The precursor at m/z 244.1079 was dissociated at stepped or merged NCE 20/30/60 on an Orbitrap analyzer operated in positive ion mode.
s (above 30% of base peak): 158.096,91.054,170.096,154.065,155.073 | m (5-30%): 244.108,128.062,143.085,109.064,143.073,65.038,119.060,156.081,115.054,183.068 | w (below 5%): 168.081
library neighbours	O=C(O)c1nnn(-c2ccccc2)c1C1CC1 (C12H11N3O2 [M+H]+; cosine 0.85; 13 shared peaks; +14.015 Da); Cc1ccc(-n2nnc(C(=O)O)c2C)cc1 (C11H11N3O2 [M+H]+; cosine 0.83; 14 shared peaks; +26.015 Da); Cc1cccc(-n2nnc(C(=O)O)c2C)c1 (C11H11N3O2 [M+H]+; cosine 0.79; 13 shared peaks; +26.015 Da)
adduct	[M+H]+
neutral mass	243.1008
formula	C13H13N3O2
smiles	Cc1ccc(-n2nnc(C(=O)O)c2C2CC2)cc1
